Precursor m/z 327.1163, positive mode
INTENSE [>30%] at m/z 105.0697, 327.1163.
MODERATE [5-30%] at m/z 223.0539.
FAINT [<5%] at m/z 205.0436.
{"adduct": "[M+H]+", "neutral_mass": "326.1100", "formula": "C15H19FN2O3S", "smiles": "Cc1cc(S(=O)(=O)NCCC(O)c2cccn2C)ccc1F", "instrument": "Orbitrap ID-X", "collision_energy": "20% (normalized)"}
